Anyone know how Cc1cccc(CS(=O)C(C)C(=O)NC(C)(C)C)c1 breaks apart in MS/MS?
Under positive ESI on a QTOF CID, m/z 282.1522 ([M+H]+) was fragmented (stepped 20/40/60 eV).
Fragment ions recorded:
(77.0390, 124) / (79.0546, 103) / (103.0550, 80) / (105.0707, 999) / (137.0429, 28) / (226.0904, 44)
